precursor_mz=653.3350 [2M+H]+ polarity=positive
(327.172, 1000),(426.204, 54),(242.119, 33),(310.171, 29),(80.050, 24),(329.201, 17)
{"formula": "C19H22N2O3", "precursor_ion": "C38H45N4O6+", "smiles": "CCc1ccc(C2CN(C(=O)c3ccn(C)c(=O)c3)CCO2)cc1", "instrument": "Bruker timsTOF Pro 2", "collision_energy": "40 eV", "ccs": "256.7"}
